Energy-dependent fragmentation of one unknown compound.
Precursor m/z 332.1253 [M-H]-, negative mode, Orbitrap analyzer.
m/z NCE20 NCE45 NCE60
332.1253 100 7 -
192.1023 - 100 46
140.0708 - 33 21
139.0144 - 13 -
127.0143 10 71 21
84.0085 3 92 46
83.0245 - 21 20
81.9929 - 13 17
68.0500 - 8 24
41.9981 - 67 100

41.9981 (CNO-) becomes the base peak at high energy, while 332.1253 (C16H18N3O5-) holds that role at low energy.
- Candidate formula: C16H19N3O5
- Annotation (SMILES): O=C(NC1C2CN(C(=O)c3coc(=O)[nH]3)CC21)C1CC2CCC1O2
